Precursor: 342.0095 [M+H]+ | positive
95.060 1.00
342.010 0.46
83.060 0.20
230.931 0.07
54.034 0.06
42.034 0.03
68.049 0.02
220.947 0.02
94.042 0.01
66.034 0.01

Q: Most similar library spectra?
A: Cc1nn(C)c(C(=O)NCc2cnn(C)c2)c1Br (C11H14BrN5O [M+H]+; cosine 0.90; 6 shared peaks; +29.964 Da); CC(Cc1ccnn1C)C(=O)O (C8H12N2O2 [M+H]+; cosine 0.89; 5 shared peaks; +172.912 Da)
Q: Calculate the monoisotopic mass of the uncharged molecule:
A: 341.0025
Q: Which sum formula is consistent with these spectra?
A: C12H12IN3O
Q: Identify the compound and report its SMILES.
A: Cn1cc(CNC(=O)c2cccc(I)c2)cn1
Q: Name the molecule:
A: 3-iodo-N-[(1-methyl-1H-pyrazol-4-yl)methyl]benzamide
Q: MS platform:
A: Orbitrap ID-X
Q: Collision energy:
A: merged NCE 20/30/60
